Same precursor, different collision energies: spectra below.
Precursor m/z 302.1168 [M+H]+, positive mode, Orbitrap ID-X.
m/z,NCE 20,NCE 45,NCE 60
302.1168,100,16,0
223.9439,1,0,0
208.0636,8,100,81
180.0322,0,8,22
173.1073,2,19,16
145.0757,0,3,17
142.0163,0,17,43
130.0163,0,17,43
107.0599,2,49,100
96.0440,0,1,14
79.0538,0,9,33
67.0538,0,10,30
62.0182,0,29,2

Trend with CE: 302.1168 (C15H17ClN5+) dominant early, 107.0599 (C6H7N2+) dominant late.
Question: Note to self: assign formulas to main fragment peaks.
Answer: 208.0636 C10H11ClN3+, 180.0322 C8H7ClN3+, 173.1073 C11H13N2+, 145.0757 C9H9N2+, 142.0163 C5H5ClN3+, 130.0163 C4H5ClN3+, 107.0599 C6H7N2+, 79.0538 C6H7+
Question: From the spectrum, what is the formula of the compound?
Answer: C15H16ClN5
Question: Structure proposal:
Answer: Clc1cnc(N2CCC3CN(c4ccccn4)CC32)nc1
Question: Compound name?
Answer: 5-chloro-2-[5-(pyridin-2-yl)-octahydropyrrolo[3,4-b]pyrrol-1-yl]pyrimidine
